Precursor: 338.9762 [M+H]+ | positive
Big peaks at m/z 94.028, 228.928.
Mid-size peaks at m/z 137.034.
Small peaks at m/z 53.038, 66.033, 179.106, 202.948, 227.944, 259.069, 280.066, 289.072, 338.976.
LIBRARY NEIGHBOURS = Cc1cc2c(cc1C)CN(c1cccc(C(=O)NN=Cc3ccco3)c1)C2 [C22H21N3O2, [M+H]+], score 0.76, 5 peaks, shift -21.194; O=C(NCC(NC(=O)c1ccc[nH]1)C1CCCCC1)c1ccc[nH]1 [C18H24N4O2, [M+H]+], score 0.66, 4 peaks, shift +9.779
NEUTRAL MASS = 337.9684
CANDIDATE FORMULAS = C9H11Cl2F2O5P (0.0 ppm), C9H4F6O5S (+1.7 ppm), C14H8Cl2N2O2S (+1.7 ppm); 51 CHNOPSFCl formulas within 5 ppm
FORMULA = C14H8Cl2N2O2S
FRAGMENTS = 228.928 C9H3Cl2OS+, 227.944 C9H4Cl2NS+, 202.948 C8H5Cl2S+, 137.034 C6H5N2O2+, 94.028 C5H4NO+
RDBE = 11
SMILES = O=C(NN=Cc1ccoc1)c1sc2cccc(Cl)c2c1Cl
INSTRUMENT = Orbitrap ID-X
COLLISION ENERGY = 30% (normalized)
